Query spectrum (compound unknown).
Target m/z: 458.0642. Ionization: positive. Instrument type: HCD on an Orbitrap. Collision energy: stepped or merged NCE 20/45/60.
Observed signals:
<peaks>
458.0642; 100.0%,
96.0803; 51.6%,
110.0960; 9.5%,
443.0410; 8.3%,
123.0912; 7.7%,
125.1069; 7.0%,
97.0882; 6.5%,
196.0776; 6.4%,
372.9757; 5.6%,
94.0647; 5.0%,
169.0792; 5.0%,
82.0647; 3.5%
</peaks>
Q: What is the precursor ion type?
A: [M+H]+
Q: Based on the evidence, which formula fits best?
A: C20H20BrN5OS
Q: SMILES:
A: COc1c(-c2nn3c(C4CCN(C)CC4)nnc3s2)cc2ccccc2c1Br
